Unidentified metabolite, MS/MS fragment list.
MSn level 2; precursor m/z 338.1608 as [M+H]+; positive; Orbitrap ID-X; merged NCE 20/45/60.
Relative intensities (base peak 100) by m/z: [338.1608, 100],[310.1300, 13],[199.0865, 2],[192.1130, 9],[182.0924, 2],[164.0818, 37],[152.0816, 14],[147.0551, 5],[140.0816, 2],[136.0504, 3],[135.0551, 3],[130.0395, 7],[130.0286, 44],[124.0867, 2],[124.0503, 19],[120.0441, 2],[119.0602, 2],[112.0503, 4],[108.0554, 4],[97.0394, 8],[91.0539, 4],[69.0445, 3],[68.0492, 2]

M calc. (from [M+H]+): 338.1608 - 1.0073 = 337.1535 Da
Entry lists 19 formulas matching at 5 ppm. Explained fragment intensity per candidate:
C18H19N5O2 -1.0 ppm, 100%
C9H21FN9O2P -1.4 ppm, 71%
C15H20FN5O3 -4.4 ppm, 100%
Coverage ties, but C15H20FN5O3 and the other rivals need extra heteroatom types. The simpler C18H19N5O2 is right (-1.0 ppm; RDBE 12).
Explained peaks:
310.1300 C16H16N5O2+, loss of ethylene (C2H4)
164.0818 C8H10N3O+, loss of C10H10N2O
152.0816 C7H10N3O+, loss of C11H10N2O
130.0286 C8H4NO+, loss of C10H16N4O
124.0503 C5H6N3O+, loss of C13H14N2O
Proposed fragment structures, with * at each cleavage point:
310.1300 *Oc1nccnc1N1CCC(NC(=O)c2ccc(C#N)cc2)C1
130.0286 *C(=O)c1ccc(C#N)cc1
Identified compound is 4-CYANO-N-[1-(3-ETHOXYPYRAZIN-2-YL)PYRROLIDIN-3-YL]BENZAMIDE; C18H19N5O2; c1(OCC)nccnc1N1CCC(NC(=O)c2ccc(C#N)cc2)C1
Record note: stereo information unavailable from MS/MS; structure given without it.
